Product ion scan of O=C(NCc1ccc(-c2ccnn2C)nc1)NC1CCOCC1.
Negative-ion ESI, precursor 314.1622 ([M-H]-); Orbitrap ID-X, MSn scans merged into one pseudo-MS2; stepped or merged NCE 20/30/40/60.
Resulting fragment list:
54.0348:59
92.0254:90
117.0458:58
129.0584:104
130.0661:81
158.0722:999
187.0983:507
213.0767:105
314.1612:541
